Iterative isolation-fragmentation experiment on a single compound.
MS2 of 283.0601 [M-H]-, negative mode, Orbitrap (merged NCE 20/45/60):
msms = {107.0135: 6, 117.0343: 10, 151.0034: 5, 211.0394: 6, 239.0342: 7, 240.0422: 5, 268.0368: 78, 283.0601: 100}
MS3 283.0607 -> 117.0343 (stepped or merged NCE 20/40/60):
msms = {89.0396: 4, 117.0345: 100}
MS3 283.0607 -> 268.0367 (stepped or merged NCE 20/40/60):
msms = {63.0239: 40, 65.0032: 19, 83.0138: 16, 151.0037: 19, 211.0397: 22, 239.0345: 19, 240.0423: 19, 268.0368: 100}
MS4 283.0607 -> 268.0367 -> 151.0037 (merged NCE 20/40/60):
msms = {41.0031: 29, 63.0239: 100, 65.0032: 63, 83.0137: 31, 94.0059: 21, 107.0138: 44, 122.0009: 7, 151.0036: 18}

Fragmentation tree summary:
C16H11O5- -(C8H6O4)-> C8H5O-
C16H11O5- -(CH3)-> C15H8O5-
1. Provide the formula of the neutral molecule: C16H12O5
2. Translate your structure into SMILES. COc1cc(O)c2c(=O)cc(-c3ccc(O)cc3)oc2c1
3. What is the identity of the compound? Genkwanin
